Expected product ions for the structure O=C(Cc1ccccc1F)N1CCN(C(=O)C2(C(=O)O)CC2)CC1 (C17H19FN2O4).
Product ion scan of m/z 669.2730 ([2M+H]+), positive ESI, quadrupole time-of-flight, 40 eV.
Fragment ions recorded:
0-5%: 181.1180	181.1021	181.0995	155.1209	155.1184 [C8H15N2O+]	113.0220 [C5H5O3+]
5-30%: 223.1222 [C15H15N2+]	181.0968 [C9H13N2O2+]
30-100%: 335.1398 [C17H20FN2O4+]	199.1079 [C9H15N2O3+]
Ion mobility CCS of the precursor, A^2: 242.4
